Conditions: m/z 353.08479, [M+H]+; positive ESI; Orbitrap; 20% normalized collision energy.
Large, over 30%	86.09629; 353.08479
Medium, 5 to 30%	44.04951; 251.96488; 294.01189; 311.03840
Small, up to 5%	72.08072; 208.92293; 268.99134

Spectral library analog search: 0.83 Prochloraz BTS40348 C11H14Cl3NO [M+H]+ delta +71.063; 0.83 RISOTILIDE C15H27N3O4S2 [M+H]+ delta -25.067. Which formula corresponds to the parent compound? C14H22Cl2N2O2S. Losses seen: C3H6 (propene) to 311.03840. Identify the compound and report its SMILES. CC(C)NCCN(C(C)C)S(=O)(=O)c1ccc(Cl)cc1Cl.
